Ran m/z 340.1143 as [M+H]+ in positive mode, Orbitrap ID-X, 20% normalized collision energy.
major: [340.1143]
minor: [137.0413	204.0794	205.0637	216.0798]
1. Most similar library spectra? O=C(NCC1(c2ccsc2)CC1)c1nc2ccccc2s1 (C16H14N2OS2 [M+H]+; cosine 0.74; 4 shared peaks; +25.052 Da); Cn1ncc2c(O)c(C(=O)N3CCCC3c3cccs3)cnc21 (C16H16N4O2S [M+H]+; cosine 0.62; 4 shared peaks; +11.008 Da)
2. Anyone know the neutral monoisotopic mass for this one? 339.1075
3. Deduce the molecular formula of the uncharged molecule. C15H21N3O2S2
4. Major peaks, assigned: 137.0413 C8H9S+
5. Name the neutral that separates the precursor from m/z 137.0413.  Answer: C7H13N3O2S
6. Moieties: sulfonamide; pyrrolidine; thiophene; imidazole
7. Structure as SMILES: CC(C)c1nc(S(=O)(=O)N2CCC(c3ccsc3)C2)cn1C
